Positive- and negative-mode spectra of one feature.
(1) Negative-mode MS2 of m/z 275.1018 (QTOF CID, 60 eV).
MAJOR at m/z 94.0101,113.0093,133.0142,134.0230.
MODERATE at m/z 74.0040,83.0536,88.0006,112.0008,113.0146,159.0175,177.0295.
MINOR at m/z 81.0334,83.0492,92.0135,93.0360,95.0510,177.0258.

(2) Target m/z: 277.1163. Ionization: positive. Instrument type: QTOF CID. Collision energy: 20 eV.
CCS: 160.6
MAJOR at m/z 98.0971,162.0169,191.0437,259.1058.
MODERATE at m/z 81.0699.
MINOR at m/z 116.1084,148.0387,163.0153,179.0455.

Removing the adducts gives 276.1091 from 275.1018 as [M-H]-; 276.1090 from 277.1163 as [M+H]+.
1. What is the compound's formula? C12H15F3N2O2
2. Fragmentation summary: from the [M+H]+ precursor, 259.1058 C12H14F3N2O+; 191.0437 C7H6F3N2O+; 162.0169 C6H3F3NO+; 98.0971 C6H12N+; 81.0699 C6H9+
3. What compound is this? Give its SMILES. N(CC1CCCC1O)C(=O)c1ccc(C(F)(F)F)[nH]1
